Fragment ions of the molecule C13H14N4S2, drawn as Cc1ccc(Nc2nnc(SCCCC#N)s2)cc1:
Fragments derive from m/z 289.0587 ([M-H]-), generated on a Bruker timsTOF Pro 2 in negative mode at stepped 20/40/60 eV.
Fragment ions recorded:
130.0537; 11 / 131.0616; 100 / 221.0095; 10 "C9H7N3S2-"
